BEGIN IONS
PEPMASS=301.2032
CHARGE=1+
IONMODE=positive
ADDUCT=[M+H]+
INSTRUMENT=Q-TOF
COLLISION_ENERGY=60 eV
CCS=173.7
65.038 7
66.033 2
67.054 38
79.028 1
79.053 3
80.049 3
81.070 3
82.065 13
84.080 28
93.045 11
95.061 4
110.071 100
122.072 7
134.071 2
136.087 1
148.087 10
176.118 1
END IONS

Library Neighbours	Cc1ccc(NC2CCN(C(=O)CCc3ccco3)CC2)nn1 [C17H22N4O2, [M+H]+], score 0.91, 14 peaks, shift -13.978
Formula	C17H24N4O
Fragments	148.087 C8H10N3+, 122.072 C6H8N3+, 110.071 C5H8N3+, 93.045 C5H5N2+, 84.080 C5H10N+, 82.065 C5H8N+, 67.054 C5H7+, 65.038 C5H5+
Rdbe	8
Groups	amide; piperidine
Smiles	Cc1ccc(NC2CCN(C(=O)CC3C=CCC3)CC2)nn1
